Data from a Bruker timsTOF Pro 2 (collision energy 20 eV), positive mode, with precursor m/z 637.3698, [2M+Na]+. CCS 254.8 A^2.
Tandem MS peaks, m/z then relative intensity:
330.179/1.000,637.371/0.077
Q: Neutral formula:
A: C16H25N3O3
Q: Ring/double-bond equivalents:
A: 6
